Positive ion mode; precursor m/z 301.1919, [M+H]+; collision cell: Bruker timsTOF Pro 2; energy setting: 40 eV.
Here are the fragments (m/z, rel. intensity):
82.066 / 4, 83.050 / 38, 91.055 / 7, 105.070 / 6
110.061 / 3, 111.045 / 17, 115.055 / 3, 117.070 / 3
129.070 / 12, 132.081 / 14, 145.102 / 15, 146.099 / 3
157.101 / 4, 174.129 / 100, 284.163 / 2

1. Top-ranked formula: C18H24N2O2
2. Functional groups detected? amide; primary amine; benzene ring; piperidine
3. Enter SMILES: NCC1(c2ccccc2)CCN(C(=O)C2C3COCC32)CC1
